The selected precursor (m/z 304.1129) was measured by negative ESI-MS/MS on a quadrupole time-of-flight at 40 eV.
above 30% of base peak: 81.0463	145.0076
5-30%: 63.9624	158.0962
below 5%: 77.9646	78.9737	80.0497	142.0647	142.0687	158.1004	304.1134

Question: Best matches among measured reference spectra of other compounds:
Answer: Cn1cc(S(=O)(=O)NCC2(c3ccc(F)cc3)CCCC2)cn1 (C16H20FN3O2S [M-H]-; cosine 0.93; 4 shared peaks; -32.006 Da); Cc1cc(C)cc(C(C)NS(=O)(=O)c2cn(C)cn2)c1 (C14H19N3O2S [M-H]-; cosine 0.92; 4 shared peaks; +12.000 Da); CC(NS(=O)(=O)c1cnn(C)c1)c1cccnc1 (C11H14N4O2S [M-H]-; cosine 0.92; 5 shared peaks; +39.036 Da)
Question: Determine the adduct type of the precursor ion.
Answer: [M-H]-
Question: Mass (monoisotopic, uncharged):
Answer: 305.1198
Question: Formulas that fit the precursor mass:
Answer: C15H16F5N (-0.4 ppm), C15H19N3O2S (+1.2 ppm), C17H20ClNO2 (+6.3 ppm), C7H15F4N7O2 (-7.1 ppm); 39 CHNOPSFCl formulas within 10 ppm
Question: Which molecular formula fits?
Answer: C15H19N3O2S
Question: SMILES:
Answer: c1(S(=O)(=O)NC2CC(C)(C)c3ccccc32)cnn(C)c1
